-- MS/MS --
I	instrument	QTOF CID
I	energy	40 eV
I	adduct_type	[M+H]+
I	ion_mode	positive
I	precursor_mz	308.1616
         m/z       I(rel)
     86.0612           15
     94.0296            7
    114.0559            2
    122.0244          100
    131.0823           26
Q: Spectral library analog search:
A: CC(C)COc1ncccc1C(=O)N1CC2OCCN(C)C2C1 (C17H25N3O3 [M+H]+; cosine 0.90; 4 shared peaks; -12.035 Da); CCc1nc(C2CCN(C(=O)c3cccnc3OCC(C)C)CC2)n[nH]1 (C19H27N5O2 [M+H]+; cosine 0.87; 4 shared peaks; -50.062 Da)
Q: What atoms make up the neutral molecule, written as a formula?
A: C15H21N3O4
Q: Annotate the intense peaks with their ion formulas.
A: 131.0823 C5H11N2O2+, 122.0244 C6H4NO2+, 94.0296 C5H4NO+, 86.0612 C4H8NO+
Q: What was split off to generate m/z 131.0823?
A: C10H11NO2
Q: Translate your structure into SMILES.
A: CC(C)COc1ccc(C(=O)N2CCOC(C(N)=O)C2)cn1
